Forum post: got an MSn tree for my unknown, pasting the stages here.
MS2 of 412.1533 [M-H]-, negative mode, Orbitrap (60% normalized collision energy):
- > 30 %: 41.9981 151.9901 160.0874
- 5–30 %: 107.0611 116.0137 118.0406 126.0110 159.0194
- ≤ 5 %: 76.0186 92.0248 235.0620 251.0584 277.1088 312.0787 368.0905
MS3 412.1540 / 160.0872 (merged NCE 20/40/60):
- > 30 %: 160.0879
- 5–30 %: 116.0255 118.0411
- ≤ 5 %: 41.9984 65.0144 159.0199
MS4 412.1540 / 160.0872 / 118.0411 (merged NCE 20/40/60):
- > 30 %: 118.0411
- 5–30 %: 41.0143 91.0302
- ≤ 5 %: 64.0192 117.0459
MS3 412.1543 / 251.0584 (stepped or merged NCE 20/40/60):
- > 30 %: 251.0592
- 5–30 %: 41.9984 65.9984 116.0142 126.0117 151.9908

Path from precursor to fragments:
C21H23ClN5O2-, minus C12H13ClN2O2 gives C9H10N3-, minus C3H6 gives C6H4N3-
C21H23ClN5O2-, minus C9H11N3 gives C12H12ClN2O2-
formula	C21H24ClN5O2
smiles	CC(C)CNC(=O)c1ccc(NC(=O)c2cnc3c(cnn3C(C)C)c2)cc1Cl
